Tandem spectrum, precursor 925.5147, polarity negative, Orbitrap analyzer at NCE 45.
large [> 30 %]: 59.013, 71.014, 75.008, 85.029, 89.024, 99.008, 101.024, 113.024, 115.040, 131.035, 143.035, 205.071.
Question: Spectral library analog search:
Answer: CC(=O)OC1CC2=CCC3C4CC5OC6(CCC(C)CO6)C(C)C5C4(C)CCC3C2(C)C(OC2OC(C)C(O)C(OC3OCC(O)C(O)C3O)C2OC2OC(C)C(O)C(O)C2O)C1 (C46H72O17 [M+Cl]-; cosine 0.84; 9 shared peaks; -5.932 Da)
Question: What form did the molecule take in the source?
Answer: [M-H]-
Question: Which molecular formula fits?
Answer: C48H78O17
Question: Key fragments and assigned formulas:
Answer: 113.024 C5H5O3-, 101.024 C4H5O3-, 85.029 C4H5O2-, 71.014 C3H3O2-, 59.013 C2H3O2-
Question: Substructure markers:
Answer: 113.024 = hexuronic-acid or hexose ring fragment, 59.013 = acetate or sugar cross-ring ion
Question: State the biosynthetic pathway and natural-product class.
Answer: Terpenoids > Triterpenoids
Question: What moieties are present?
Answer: carboxylic acid, alcohol, glycoside
Question: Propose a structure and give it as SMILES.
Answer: CC1OC(OC2C(OC3C(OC4CCC5(C)C(CCC6(C)C5CC=C5C7CC(C)(C)CC(O)C7(C)CCC56C)C4(C)C)OC(C(=O)O)C(O)C3O)OC(CO)C(O)C2O)C(O)C(O)C1O
Question: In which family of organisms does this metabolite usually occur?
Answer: Fabaceae
